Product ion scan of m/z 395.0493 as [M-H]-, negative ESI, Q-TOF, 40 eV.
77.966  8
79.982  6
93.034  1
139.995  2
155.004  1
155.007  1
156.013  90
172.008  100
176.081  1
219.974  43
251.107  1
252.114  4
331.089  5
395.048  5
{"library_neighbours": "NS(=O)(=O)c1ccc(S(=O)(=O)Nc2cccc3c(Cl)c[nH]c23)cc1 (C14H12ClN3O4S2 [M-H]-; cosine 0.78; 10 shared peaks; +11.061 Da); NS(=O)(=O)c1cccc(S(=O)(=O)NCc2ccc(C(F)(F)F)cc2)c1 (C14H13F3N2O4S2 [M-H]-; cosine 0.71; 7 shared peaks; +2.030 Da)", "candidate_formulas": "C15H16N4O5S2 (+0.9 ppm), C12H20ClF3N2O3S2 (+2.5 ppm), C20H11ClF2N4O (-6.0 ppm), C11H9F5N8OS (+6.5 ppm), C19H13F4O3P (+6.9 ppm); 235 CHNOPSFCl formulas within 10 ppm", "formula": "C15H16N4O5S2", "fragments": "219.974 C6H6NO4S2-, 156.013 C6H6NO2S-, 79.982 H2NO2S-, 77.966 NO2S-", "smiles": "c1(C)ccc(-c2n[nH]c(NS(=O)(=O)c3ccc(S(N)(=O)=O)cc3)c2C)o1", "name": "N1-[4-methyl-3-(5-methylfuran-2-yl)-1H-pyrazol-5-yl]benzene-1,4-disulfonamide"}
